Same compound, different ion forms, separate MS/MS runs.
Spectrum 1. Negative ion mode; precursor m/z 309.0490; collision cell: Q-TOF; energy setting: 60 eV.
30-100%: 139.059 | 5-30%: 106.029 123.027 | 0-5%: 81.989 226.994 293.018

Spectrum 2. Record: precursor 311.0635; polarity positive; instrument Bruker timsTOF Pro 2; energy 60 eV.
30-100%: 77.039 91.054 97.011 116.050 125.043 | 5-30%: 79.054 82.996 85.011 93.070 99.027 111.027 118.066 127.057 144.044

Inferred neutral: 310.0563 from 309.0490 as [M-H]-, 310.0562 from 311.0635 as [M+H]+
FORMULA	C12H14N4O2S2
FRAGMENTS	from the [M+H]+ precursor, 127.057 C7H11S+; 125.043 C7H9S+; 85.011 C4H5S+; 82.996 C4H3S+
SMILES	CC(C)(C)c1ccc(S(=O)(=O)Nc2[nH]ncc2C#N)s1
NAME	5-tert-butyl-N-(4-cyano-1H-pyrazol-5-yl)thiophene-2-sulfonamide
